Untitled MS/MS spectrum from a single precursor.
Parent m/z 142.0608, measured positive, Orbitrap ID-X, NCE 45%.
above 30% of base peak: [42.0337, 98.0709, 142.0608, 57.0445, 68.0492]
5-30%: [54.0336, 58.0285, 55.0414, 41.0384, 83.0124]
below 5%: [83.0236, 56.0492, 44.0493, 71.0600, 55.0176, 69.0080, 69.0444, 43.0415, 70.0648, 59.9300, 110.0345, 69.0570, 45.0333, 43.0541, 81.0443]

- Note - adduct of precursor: [M+H]+
- Give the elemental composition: C5H7N3O2
- Predicted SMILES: Cc1nnn(C)c1C(=O)O
